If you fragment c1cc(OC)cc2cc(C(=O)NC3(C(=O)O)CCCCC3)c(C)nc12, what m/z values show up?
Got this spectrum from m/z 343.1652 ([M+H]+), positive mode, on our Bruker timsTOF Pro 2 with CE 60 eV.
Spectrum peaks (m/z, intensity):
strong (>30%): 172.0765 [C11H10NO+]
medium (5-30%): 115.0552 129.0583 [C9H7N+] 145.0657 157.0532 [C10H7NO+] 200.0713 [C12H10NO2+] 217.0975 [C12H13N2O2+]
weak (<5%): 102.0470 131.0738 [C9H9N+] 141.0582 [C10H7N+] 142.0653 [C10H8N+] 143.0731 [C10H9N+] 159.0684 [C10H9NO+]
CCS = 185.8
